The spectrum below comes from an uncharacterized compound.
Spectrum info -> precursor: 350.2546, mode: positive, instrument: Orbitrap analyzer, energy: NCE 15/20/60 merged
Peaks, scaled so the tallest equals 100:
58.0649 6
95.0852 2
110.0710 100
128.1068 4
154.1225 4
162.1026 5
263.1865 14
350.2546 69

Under [M+H]+, neutral M equals 350.2546 - 1.0073 = 349.2473 Da.
Only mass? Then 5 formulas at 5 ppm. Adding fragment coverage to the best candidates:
C18H39NOS2 0.0 ppm, 17%
C13H32ClN9 +1.2 ppm, 16%
C18H31N5O2 -1.3 ppm, 100%
C17H35NO6 +2.5 ppm, 17%
C15H32FN5O3 -4.6 ppm, 12%
The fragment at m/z 110.0710 argues against C17H35NO6, since only C18H31N5O2 gives a fit, namely C5H8N3+.
The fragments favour C18H31N5O2 (-1.3 ppm; RDBE 6).
Main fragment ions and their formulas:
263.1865 C14H23N4O+, loss of morpholine (C4H9NO)
162.1026 C9H12N3+, loss of C9H20N2O2
154.1225 C9H16NO+, loss of C9H16N4O
110.0710 C5H8N3+, loss of C13H24N2O2
58.0649 C3H8N+, loss of C15H24N4O2
Fragments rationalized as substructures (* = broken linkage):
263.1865 *C(C)CNC(=O)CCC1C(C)Nc2ccnn2C1C
162.1026 *CC1C(C)Nc2ccnn2C1C
58.0649 *NCC(*)C
Candidate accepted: CC1Nc2ccnn2C(C)C1CCC(=O)NCC(C)N1CCOCC1, C18H31N5O2.
